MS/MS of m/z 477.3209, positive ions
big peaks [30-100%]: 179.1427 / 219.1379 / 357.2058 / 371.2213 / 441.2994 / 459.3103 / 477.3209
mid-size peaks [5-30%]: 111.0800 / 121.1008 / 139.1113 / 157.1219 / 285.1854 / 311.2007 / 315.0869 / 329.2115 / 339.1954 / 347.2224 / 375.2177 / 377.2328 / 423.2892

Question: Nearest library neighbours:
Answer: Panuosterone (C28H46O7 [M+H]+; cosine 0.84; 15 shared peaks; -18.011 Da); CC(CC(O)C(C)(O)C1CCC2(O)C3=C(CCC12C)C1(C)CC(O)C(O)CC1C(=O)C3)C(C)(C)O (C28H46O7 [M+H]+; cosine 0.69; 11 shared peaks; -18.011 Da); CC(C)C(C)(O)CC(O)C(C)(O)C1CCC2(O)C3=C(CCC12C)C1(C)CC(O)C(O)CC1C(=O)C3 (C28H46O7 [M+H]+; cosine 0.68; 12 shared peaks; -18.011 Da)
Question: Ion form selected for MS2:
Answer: [M+H]+
Question: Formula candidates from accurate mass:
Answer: C28H44O6 (-0.3 ppm), C24H40F4N4O (-0.4 ppm), C24H41ClN8 (-1.4 ppm), C27H39F3N4 (+2.0 ppm), C29H40N4O2 (-3.2 ppm); 34 CHNOPSFCl formulas within 5 ppm
Question: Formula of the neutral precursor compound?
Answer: C28H44O6
Question: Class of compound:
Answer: Lipids and lipid-like molecules > Steroids and steroid derivatives > Bile acids, alcohols and derivatives
Question: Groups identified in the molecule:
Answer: ketone; alcohol; steroid-type tetracycle
Question: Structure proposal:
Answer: C12(C)CC(O)C(O)CC1C(=O)C=C1C2CCC2(C)C(C(C)(O)C(O)CC(=C)C(C)C)CCC12O
Question: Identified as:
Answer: Ergosta-7,24(28)-dien-6-one, 2,3,14,20,22-pentahydroxy-, (2beta,3beta,5beta,22R)-
Question: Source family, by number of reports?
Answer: Polyporaceae
Question: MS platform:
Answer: Orbitrap ID-X
Question: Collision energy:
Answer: NCE 20
